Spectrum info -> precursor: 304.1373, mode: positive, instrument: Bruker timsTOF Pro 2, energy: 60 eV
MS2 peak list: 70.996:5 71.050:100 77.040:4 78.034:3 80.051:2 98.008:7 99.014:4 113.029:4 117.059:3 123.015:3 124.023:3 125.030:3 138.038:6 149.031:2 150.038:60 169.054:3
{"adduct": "[M+H]+", "fragments": "150.038 C8H8NS+; 138.038 C7H8NS+; 123.015 C6H5NS+; 113.029 C5H7NS+; 99.014 C4H5NS+; 98.008 C4H4NS+; 77.040 C6H5+; 71.050 C4H7O+", "diagnostic_ions": "77.040 = phenyl", "formula": "C17H21NO2S", "rdbe": "8", "smiles": "Cc1cc(C)c(C)c(OCc2csc(C3CCCO3)n2)c1"}
